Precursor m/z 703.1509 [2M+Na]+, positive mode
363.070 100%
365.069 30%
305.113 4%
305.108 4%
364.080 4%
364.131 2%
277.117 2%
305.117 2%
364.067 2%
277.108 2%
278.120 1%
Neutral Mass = 340.0802
Formula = C13H16ClF3N2O3
Instrument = Bruker timsTOF Pro 2
Collision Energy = stepped 20/40/60 eV
Ccs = 219.9
